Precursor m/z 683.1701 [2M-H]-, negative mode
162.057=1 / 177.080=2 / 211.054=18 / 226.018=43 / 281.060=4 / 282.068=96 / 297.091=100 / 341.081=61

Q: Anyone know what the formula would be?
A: C14H18N2O6S
Q: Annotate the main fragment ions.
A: 341.081 C14H17N2O6S-; 297.091 C13H17N2O4S-; 226.018 C9H8NO4S-; 211.054 C9H11N2O2S-
Q: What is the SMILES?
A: S(=O)(=O)(NC1CC1)c1cccc(NC(=O)C(C)(OC)C(=O)O)c1
Q: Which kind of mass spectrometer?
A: Bruker timsTOF Pro 2
Q: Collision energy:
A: stepped 20/40/60 eV
Q: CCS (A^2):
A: 237.8
